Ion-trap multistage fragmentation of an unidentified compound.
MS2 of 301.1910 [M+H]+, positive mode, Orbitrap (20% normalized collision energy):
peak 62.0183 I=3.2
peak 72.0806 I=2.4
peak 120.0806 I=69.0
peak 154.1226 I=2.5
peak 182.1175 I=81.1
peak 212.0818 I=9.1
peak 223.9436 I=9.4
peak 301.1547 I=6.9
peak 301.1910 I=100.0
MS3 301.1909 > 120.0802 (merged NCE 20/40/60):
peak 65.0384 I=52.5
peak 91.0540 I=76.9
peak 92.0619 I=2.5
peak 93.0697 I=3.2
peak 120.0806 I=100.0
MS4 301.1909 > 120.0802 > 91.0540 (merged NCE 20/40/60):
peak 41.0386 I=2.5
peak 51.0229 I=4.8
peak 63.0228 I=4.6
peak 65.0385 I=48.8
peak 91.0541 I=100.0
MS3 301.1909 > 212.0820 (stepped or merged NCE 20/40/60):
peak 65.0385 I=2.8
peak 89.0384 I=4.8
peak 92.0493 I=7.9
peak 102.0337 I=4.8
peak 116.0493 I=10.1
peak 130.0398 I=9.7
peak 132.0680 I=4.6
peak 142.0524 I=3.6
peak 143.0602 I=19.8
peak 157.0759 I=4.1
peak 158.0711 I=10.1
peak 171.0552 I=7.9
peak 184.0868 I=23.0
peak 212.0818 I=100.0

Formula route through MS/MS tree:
C18H25N2O2+ -(C10H15NO2)-> C8H10N+ -(CH3N)-> C7H7+
1. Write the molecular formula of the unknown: C18H24N2O2
2. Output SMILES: Cc1ccccc1N1CC(C(=O)N2CCCCCC2)CC1=O
